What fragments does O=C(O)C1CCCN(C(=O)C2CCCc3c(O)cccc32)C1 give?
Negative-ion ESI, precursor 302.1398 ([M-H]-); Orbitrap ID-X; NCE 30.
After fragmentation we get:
128.071 100
147.081 3
173.060 15
258.149 8
302.139 5
